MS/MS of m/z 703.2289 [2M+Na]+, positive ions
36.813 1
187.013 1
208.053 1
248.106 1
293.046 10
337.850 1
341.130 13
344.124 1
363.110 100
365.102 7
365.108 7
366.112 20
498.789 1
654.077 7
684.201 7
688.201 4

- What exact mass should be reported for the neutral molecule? 340.1190
- What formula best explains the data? C16H21ClN2O4
- What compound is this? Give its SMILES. COc1cc(CCNC(=O)N2CCCC(C(=O)O)C2)ccc1Cl
- Annotated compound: 1-{[2-(4-chloro-3-methoxyphenyl)ethyl]carbamoyl}piperidine-3-carboxylic acid
- Instrument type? Bruker timsTOF Pro 2
- Collision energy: 20 eV
- CCS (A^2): 238.0
